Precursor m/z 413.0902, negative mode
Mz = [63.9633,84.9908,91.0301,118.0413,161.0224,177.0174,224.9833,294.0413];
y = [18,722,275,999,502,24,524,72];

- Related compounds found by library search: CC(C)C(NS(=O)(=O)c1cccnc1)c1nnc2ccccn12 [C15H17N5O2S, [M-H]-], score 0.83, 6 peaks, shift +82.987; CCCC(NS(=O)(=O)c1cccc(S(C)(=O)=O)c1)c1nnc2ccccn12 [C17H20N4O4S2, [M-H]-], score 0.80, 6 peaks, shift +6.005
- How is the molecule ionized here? [M-H]-
- Give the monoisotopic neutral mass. 414.0973
- Assigned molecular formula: C17H17F3N4O3S
- Major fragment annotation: 294.0413 C11H11F3NO3S-, 224.9833 C7H4F3O3S-, 161.0224 C7H4F3O-, 118.0413 C6H4N3-, 84.9908 CF3O-
- Assign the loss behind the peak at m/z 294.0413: C6H5N3
- Note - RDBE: 10
- Write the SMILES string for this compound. CCCC(NS(=O)(=O)c1ccc(OC(F)(F)F)cc1)c1nnc2ccccn12
- Which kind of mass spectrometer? Bruker timsTOF Pro 2
- Collision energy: 60 eV
- Collision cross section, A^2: 186.9
